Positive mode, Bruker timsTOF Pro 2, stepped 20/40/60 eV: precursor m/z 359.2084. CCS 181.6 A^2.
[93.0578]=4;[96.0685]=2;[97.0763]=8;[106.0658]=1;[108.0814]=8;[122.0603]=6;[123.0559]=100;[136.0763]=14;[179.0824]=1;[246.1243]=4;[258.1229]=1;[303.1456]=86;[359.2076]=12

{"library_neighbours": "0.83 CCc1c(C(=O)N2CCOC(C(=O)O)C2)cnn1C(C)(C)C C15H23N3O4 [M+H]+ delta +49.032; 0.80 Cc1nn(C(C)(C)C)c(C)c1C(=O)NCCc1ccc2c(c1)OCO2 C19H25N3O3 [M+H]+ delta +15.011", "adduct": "[M+H]+", "formula": "C19H26N4O3", "fragments": "303.1456 C15H19N4O3+, 136.0763 C8H10NO+, 123.0559 C6H7N2O+", "smiles": "C(=O)(Nc1ccc(OCC(N)=O)cc1C)c1c(C)nn(C(C)(C)C)c1C"}
